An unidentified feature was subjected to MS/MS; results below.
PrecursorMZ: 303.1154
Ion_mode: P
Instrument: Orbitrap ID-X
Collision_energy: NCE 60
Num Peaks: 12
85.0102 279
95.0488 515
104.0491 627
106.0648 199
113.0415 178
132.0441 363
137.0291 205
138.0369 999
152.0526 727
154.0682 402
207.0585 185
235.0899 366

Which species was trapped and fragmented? [M+H]+. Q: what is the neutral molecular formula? C16H18N2O2S. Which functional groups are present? amide, alcohol, benzene ring, thiophene. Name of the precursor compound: N'-[1-(5-ethyl-2-thienyl)ethylidene]-2-hydroxy-2-phenylacetohydrazide. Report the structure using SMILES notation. CCc1ccc(C(C)=NNC(=O)C(O)c2ccccc2)s1.
